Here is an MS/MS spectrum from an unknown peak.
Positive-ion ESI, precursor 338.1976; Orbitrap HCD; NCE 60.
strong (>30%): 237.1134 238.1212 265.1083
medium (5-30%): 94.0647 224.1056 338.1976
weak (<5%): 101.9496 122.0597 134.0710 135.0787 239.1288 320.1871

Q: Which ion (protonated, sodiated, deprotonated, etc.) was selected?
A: [M+H]+
Q: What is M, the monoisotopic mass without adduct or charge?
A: 337.1903
Q: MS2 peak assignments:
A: 320.1871 C19H22N5+, 265.1083 C15H13N4O+, 239.1288 C14H15N4+, 237.1134 C14H13N4+, 94.0647 C6H8N+
Q: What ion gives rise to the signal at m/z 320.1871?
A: C19H22N5+
Q: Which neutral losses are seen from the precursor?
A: H2O (water) to 320.1871
Q: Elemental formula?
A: C19H23N5O
Q: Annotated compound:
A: N-BUTYL-2-{5,7-DIMETHYL-2-PHENYL-[1,2,4]TRIAZOLO[1,5-A]PYRIMIDIN-6-YL}ACETAMIDE
Q: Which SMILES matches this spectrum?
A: CCCCNC(=O)Cc1c(C)nc2nc(-c3ccccc3)nn2c1C
